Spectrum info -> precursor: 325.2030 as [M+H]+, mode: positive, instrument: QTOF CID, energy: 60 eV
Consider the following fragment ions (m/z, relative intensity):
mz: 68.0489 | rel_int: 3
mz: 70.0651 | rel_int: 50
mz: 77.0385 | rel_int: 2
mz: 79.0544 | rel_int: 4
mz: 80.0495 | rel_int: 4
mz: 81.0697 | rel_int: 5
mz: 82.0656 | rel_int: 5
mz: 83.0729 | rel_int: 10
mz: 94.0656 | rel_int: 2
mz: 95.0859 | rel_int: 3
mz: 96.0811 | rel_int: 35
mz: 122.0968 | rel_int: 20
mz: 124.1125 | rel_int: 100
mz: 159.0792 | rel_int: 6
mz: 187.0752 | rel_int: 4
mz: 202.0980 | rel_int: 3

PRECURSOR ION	C19H25N4O+
FRAGMENTS	124.1125 C8H14N+, 122.0968 C8H12N+, 96.0811 C6H10N+, 83.0729 C5H9N+, 70.0651 C4H8N+
DIAGNOSTIC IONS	70.0651 = pyrrolinium (proline/pyrrolidine immonium)
FORMULA	C19H24N4O
RDBE	10
SMILES	C1CCN2CCC(Nc3nccc(-c4ccc(OC)cc4)n3)CC12
